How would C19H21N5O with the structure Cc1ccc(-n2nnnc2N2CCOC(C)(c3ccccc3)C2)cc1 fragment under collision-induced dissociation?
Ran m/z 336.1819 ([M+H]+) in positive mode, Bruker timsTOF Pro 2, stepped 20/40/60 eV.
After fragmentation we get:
132.0695 23
133.0750 26
146.0750 24
147.0802 31 C10H11O+
160.0874 50
174.1030 56
235.1232 34
308.1762 100
